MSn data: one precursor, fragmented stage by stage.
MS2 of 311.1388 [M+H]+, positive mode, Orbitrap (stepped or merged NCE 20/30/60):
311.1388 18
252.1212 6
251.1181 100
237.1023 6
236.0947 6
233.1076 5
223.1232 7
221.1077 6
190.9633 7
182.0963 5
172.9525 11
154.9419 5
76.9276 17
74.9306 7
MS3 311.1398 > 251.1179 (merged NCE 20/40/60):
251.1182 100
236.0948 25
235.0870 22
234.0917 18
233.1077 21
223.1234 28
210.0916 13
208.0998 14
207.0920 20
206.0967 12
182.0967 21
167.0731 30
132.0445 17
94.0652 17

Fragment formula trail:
C18H19N2O3+ -(C2H4O2)-> C16H15N2O+
Question: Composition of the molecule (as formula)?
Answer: C18H18N2O3
Question: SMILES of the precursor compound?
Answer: Cc1[nH]c(C=C2C(=O)Nc3ccccc32)c(C)c1CCC(=O)O
Question: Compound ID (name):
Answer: Orantinib
